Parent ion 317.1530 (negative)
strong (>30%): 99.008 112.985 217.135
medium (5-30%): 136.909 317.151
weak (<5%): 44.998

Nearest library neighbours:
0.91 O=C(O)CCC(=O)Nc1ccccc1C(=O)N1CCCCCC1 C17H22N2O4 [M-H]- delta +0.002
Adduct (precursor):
[M-H]-
Possible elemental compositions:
C15H19FN6O (-0.5 ppm), C17H22F4O (-1.3 ppm), C16H27ClO4 (+1.5 ppm), C12H20F2N6O2 (-4.1 ppm), C14H23F5O2 (-4.9 ppm); 16 CHNOPSFCl formulas within 5 ppm
Candidate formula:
C15H19FN6O
What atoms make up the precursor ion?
C15H18FN6O-
What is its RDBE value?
9
Proposed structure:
O=C(NCc1nnnn1-c1ccc(F)cc1)NC1CCCCC1
Instrument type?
Orbitrap ID-X
Collision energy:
NCE 30%
